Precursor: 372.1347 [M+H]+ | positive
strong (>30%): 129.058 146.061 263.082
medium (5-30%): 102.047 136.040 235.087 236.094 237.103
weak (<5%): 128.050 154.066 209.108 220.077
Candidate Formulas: C22H17N3O3 (+1.2 ppm), C14H27ClFN3OS2 (+1.7 ppm), C10H20F2N7O4P (-2.2 ppm); 96 CHNOPSFCl formulas within 10 ppm
Formula: C22H17N3O3
Rdbe: 16
Groups: amide, benzene ring, pyridine
Smiles: Cc1cc(=O)[nH]cc1C(=O)Nc1ccc(Oc2ccnc3ccccc23)cc1
Instrument: Bruker timsTOF Pro 2
Collision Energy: 60 eV
Ccs: 201.4
